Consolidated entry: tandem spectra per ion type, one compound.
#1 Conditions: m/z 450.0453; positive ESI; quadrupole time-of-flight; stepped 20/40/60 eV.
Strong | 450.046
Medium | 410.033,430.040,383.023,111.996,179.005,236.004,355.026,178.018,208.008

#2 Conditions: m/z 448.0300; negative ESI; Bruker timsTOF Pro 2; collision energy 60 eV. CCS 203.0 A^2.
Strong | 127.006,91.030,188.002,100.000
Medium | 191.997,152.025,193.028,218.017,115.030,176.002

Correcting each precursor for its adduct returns 449.0380 from 450.0453 as [M+H]+; 449.0373 from 448.0300 as [M-H]-.
1. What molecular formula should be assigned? C18H11Cl2F2N7O
2. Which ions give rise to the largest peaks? from the [M-H]- precursor, 218.017 C10H2F2N3O-; 188.002 C9H3ClN3-; 176.002 C8H3ClN3-; 100.000 C4F2N-
3. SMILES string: O=C(Nc1ccc(-n2cncn2)c(Cl)c1)c1cnn(-c2ncccc2Cl)c1C(F)F
